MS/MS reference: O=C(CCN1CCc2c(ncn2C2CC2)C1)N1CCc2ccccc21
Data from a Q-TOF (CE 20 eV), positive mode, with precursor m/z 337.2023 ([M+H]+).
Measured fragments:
337.2024 100 C20H25N4O+
176.1188 77 C10H14N3+
135.0927 74 C8H11N2+
203.1182 43 C12H15N2O+
132.0815 4 C9H10N+
118.0658 2 C8H8N+
